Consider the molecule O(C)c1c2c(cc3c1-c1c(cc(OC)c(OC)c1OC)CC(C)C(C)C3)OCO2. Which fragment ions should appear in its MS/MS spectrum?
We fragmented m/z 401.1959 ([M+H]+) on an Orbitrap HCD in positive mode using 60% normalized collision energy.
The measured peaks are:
MAJOR (above 30% of base peak) | 285.0763 [C16H13O5+] 227.0707 242.0942 [C15H14O3+] 269.0813 [C16H13O4+] 300.0998 [C17H16O5+]
MODERATE (5-30%) | 199.0756 [C13H11O2+] 243.0656 255.0656 [C15H11O4+] 257.0810 [C15H13O4+] 270.0890 [C16H14O4+] 241.0863 [C15H13O3+] 239.0708 [C15H11O3+]
